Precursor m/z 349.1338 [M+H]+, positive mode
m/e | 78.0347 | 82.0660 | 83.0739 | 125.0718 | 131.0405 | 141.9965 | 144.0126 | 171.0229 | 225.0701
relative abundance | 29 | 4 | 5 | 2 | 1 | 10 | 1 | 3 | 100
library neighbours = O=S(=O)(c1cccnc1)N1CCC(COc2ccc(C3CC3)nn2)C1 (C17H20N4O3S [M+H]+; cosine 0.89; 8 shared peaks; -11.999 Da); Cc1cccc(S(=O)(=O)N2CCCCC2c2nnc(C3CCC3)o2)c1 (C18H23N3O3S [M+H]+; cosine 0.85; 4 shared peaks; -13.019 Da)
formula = C16H20N4O3S
precursor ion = C16H21N4O3S+
fragments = 225.0701 C10H13N2O2S+, 141.9965 C5H4NO2S+, 83.0739 C5H9N+, 82.0660 C5H8N+, 78.0347 C5H4N+
smiles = O=S(=O)(c1cccnc1)N1CCCCC1c1nnc(C2CCC2)o1
instrument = Bruker timsTOF Pro 2
collision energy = 40 eV
ccs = 182.7
